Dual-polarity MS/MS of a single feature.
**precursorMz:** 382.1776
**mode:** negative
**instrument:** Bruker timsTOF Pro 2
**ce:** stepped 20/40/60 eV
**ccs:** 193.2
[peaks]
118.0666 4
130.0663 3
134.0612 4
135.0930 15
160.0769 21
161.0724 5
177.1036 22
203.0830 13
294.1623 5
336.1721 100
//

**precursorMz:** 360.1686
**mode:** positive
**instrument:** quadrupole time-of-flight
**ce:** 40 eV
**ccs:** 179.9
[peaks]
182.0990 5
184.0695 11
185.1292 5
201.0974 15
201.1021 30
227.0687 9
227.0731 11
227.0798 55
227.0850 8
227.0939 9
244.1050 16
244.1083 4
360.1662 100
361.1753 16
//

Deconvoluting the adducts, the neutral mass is 337.1794 from 382.1776 as [M+HCOO]-, 337.1794 from 360.1686 as [M+Na]+.
1. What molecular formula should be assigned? C20H23N3O2
2. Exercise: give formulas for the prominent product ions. from the [M+Na]+ precursor, 244.1083 C13H14N3O2+, 244.1050 C11H15N3NaO2+, 227.0798 C11H12N2NaO2+, 201.1021 C12H13N2O+
3. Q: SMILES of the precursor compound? N(C(=O)NC(C)c1cccc(NC(C)=O)c1)C1CCc2ccccc21
